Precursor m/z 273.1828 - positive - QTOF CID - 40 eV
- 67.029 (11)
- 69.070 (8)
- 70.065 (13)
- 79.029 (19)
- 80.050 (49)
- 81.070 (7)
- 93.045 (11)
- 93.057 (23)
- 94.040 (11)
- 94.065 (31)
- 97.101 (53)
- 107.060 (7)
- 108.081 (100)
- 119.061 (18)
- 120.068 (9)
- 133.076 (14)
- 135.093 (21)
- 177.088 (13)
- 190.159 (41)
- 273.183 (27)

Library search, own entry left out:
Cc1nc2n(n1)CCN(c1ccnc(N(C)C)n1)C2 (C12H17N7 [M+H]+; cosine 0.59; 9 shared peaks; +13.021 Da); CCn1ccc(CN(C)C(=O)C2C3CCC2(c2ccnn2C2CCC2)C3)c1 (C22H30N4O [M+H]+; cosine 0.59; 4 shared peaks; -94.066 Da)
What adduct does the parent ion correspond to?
[M+H]+
Formulas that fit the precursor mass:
C11H21FN6O (-2.1 ppm), C14H20N6 (+2.1 ppm), C13H24F4O (-3.0 ppm); 8 CHNOPSFCl formulas within 10 ppm
Write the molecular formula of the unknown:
C14H20N6
Which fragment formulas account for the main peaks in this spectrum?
108.081 C7H10N+; 97.101 C7H13+; 80.050 C5H6N+
What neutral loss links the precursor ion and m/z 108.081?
C7H11N5
Double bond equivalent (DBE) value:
8
Deduced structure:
N(CC1CCCCC1)(c1ccc2nnnn2n1)C1CC1
